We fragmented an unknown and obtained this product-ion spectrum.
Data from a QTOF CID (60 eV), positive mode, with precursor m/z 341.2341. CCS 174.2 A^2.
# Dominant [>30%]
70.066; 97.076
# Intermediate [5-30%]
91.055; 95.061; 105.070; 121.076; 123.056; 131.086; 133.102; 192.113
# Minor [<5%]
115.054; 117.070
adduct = [M+H]+
neutral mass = 340.2263
fragments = 133.102 C10H13+, 131.086 C10H11+, 123.056 C6H7N2O+, 105.070 C8H9+, 97.076 C5H9N2+, 95.061 C5H7N2+, 91.055 C7H7+, 70.066 C4H8N+
diagnostic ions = 91.055 = benzyl/tropylium, 70.066 = pyrrolinium (proline/pyrrolidine immonium)
formula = C20H28N4O
groups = urea, benzene ring, pyrrolidine, pyrazole
smiles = Cc1cccc(C)c1CCNC(=O)N1CCCC1Cc1ccnn1C
